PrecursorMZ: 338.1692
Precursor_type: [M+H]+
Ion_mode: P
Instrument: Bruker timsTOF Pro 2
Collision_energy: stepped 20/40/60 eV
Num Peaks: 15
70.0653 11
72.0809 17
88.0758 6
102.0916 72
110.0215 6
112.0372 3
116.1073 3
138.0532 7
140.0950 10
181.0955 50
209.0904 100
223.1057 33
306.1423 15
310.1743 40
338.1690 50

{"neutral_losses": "CO (carbon monoxide) to 310.1743", "formula": "C14H22F3N3O3", "smiles": "COCCN1CCCN(C2CCN(CC(F)(F)F)C2=O)CC1=O"}
